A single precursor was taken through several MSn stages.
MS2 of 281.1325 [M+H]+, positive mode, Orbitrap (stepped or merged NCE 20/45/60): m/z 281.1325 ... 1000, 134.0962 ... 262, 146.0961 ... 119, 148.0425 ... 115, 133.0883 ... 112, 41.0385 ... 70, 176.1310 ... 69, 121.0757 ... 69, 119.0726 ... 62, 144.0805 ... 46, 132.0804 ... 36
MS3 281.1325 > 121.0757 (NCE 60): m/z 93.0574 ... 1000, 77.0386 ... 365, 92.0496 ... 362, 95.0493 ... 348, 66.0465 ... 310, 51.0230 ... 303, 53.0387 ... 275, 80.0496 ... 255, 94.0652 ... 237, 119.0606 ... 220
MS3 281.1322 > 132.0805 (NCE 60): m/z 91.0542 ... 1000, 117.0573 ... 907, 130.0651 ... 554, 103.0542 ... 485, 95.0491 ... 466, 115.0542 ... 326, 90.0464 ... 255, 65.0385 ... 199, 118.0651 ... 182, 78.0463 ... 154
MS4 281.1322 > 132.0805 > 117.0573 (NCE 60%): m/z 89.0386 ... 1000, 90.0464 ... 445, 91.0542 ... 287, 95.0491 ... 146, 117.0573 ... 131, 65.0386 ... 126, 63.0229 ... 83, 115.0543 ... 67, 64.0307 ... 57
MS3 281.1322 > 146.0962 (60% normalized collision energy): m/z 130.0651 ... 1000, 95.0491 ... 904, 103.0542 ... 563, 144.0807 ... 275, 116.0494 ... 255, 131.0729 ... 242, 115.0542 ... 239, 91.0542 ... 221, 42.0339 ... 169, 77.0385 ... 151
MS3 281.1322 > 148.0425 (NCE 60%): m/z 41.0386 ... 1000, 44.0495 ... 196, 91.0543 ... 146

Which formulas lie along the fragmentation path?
C14H21N2O2S+ -(C5H11NO2S)-> C9H10N+ -(CH3)-> C8H7N+
C14H21N2O2S+ -(C4H9NO2S)-> C10H12N+
C14H21N2O2S+ -(C9H11N)-> C5H10NO2S+
formula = C14H20N2O2S
smiles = CN1CCN(S(=O)(=O)C2CC2)C(c2ccccc2)C1
